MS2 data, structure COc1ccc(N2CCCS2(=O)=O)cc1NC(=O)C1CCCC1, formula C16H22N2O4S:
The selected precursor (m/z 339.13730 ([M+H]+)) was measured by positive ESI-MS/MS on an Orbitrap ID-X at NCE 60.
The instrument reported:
69.06943   100 [C5H9+]; 136.06280   9 [C7H8N2O+]; 228.05632   9 [C9H12N2O3S+]; 41.03837   7 [C3H5+]; 151.08615   5 [C8H11N2O+]; 243.07985   5 [C10H15N2O3S+]; 177.10205   3 [C10H13N2O+]; 146.08348   3 [C9H10N2+]
